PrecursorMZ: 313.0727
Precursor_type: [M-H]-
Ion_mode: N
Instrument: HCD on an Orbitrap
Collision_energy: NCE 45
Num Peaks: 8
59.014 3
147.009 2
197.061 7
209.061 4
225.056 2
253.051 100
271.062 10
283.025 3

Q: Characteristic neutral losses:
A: C2H2O (ketene) to 271.062; C2H4O2 (acetic acid) to 253.051
Q: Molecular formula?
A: C17H14O6
Q: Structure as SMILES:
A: CC(=O)OC1C(=O)c2c(O)cc(O)cc2OC1c1ccccc1
Q: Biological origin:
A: Populus yunnanensis, Populus tristis, Populus trichocarpa and 9 more
